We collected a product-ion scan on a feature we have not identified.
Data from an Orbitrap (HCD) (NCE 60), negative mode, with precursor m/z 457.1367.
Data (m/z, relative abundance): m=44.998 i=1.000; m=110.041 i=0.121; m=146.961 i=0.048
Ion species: [M+HCOO]-. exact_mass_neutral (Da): 412.1387. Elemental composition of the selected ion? C27H19F2N2O3-. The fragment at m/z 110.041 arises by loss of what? C21H14FNO3. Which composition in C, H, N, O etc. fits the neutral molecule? C26H18F2N2O. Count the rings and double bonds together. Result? 18. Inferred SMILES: O=C1c2ccccc2C(Cc2ccnc(F)c2)(Cc2ccnc(F)c2)c2ccccc21.
